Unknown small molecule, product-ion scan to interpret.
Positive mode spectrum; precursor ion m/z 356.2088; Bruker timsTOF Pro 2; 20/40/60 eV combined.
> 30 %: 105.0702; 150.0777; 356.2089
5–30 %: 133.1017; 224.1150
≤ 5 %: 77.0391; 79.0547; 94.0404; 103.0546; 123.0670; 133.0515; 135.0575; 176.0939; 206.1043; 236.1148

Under [M+H]+, neutral M equals 356.2088 - 1.0073 = 355.2015 Da.
Elemental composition C19H25N5O2 (+2.0 ppm, RDBE 10), picked from 33 formulas within 10 ppm.
Formulas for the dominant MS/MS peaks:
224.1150 C9H14N5O2+, loss of C10H12
150.0777 C6H8N5+, loss of C13H18O2
133.1017 C10H13+, loss of C9H13N5O2
105.0702 C8H9+, loss of C11H17N5O2
Which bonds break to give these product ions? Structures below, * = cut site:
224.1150 *N(C)c1ncnc2c1ncn2C(CO)CO
150.0777 *N(C)c1ncnc2c1ncn2*
133.1017 *C(C)Cc1ccc(C)cc1
105.0702 *Cc1ccc(C)cc1
Conclusion: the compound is Cc1ccc(CC(C)N(C)c2ncnc3c2ncn3C(CO)CO)cc1, formula C19H25N5O2.
